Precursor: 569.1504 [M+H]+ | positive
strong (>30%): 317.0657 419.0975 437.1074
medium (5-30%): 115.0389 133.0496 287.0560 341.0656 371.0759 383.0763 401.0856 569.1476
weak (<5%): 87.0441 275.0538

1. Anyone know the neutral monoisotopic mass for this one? 568.1428
2. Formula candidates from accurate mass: C26H33Cl2F3O4S (+0.4 ppm), C25H28O15 (+0.5 ppm), C20H27F6N2O8P (+3.9 ppm); 390 CHNOPSFCl formulas within 5 ppm
3. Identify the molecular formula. C25H28O15
4. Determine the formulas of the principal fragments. 437.1074 C20H21O11+; 419.0975 C20H19O10+; 401.0856 C20H17O9+; 383.0763 C20H15O8+; 371.0759 C19H15O8+; 341.0656 C18H13O7+; 317.0657 C16H13O7+; 287.0560 C15H11O6+
5. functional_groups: phenol; alcohol; methoxy; benzene ring
6. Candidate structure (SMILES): COc1cc2c(=O)c3c(O)c(C4OC(COC5OCC(O)(CO)C5O)C(O)C(O)C4O)c(O)cc3oc2cc1O
7. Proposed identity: Polygalaxanthone III
8. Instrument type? Orbitrap ID-X
9. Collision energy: NCE 15
